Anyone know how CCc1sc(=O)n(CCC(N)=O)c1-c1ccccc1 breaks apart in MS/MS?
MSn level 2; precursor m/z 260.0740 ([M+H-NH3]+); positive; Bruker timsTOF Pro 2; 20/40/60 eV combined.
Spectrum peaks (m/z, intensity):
strong (>30%): 190.069 [C11H12NS+] 206.064 [C11H12NOS+] 218.064 [C12H12NOS+]
medium (5-30%): 91.054 104.050 117.058 128.063 129.070 130.070 [C6H12NS+] 135.027 147.027 158.097 174.038 [C10H8NS+] 175.044 [C10H9NS+] 260.075 [C14H14NO2S+]
Collision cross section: 153.6
